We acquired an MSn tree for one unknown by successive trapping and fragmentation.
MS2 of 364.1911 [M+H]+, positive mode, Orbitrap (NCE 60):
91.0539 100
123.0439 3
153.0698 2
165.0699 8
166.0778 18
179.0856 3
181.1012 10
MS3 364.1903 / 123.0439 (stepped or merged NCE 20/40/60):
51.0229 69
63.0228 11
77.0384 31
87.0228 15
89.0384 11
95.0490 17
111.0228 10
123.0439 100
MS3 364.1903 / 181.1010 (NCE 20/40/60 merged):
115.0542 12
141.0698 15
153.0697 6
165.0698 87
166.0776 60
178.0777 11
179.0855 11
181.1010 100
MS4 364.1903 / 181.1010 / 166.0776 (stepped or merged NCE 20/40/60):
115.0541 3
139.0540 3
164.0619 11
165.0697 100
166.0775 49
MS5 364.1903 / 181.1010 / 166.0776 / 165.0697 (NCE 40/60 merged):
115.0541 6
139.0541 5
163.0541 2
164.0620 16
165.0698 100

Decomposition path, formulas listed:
C23H26NO3+, minus C9H13NO3 gives C14H13+, minus CH3 gives C13H10+, minus H gives C13H9+
Empirical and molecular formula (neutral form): C23H25NO3. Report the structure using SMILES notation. C(O)CNCc1ccc(OCc2ccccc2)c(OCc2ccccc2)c1.
